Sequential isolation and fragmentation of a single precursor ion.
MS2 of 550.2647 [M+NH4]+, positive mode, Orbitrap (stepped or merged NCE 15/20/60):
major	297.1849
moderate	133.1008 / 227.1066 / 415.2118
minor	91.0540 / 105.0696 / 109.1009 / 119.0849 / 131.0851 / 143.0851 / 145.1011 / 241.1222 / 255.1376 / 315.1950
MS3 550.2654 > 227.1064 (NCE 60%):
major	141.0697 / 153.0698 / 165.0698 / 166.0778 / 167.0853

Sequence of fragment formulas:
C28H40NO10+ -(C13H25NO8)-> C15H15O2+
Question: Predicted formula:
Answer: C28H36O10
Question: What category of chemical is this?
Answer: Lipids and lipid-like molecules > Prenol lipids > Terpene lactones
Question: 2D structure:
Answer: C=C1CCC2C(C)(COC(=O)CCC(=O)O)C(OC(=O)CCC(=O)O)CCC2(C)C1C=CC1=CCOC1=O
Question: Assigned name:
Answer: Dehydroandrographolide succinate
